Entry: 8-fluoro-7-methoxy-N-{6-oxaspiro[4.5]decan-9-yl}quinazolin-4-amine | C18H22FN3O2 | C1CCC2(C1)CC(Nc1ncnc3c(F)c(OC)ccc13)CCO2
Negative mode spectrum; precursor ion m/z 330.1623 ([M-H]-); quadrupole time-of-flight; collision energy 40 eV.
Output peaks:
- dominant (>30%): 204.0582 [C10H7FN3O-], 202.0425 [C10H5FN3O-], 270.1053 [C15H13FN3O-], 216.0581 [C11H7FN3O-], 177.0350, 330.1627 [C18H21FN3O2-], 232.0531 [C11H7FN3O2-]
- intermediate (5-30%): 234.0687 [C11H9FN3O2-], 230.0742 [C12H9FN3O-], 192.0585 [C9H7FN3O-], 314.1316 [C17H17FN3O2-], 189.0470 [C10H6FN2O-], 315.1386 [C17H18FN3O2-], 284.1206 [C16H15FN3O-], 176.0394 [C9H5FN2O-], 162.0239 [C8H3FN2O-], 218.0737 [C11H9FN3O-], 135.0129, 157.0287
